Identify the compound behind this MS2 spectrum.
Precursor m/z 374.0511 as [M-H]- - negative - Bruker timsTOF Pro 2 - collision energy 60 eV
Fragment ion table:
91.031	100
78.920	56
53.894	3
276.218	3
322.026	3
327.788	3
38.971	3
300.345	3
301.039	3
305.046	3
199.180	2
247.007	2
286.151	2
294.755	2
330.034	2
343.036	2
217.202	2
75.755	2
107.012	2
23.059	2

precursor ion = C17H17BrN3O2-
formula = C17H18BrN3O2
rdbe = 10
groups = methoxy; urea; benzene ring; pyridine; aryl bromide
smiles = COc1cccc(C2(NC(=O)Nc3ccncc3Br)CCC2)c1
